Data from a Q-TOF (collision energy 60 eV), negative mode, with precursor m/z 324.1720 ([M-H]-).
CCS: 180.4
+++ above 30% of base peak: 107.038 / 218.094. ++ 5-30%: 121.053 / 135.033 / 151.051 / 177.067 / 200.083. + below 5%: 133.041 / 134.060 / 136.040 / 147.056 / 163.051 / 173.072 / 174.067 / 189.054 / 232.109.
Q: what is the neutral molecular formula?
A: C19H23N3O2
Q: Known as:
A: 3-(3-benzyl-4-methylpiperazine-1-carbonyl)-5-methylpyridin-4-ol
Q: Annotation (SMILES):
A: Cc1cncc(C(=O)N2CCN(C)C(Cc3ccccc3)C2)c1O
